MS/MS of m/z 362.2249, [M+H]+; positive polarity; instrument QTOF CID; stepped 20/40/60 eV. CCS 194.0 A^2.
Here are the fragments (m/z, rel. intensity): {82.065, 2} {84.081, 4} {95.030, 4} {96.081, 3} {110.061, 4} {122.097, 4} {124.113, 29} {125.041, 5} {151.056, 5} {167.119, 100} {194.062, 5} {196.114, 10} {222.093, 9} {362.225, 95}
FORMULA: C20H28FN3O2
SMILES: c1cc(OC2CCN(C(=O)NC3CCN(C4CC4)CC3)CC2)ccc1F
